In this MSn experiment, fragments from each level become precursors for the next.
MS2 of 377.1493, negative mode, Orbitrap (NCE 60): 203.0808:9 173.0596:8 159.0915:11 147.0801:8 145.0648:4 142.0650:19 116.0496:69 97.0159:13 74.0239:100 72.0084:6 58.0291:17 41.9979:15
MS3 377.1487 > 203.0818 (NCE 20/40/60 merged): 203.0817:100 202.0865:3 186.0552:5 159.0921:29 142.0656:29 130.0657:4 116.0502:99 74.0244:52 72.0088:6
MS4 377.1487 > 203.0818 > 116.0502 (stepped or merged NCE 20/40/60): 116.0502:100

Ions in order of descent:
C22H21N2O4- -(C11H10O2)-> C11H11N2O2- -(C3H5NO2)-> C8H6N-
adduct	[M-H]-
formula	C22H22N2O4
smiles	O=C(CCc1ccc2c(c1)CCO2)NC(Cc1c[nH]c2ccccc12)C(=O)O
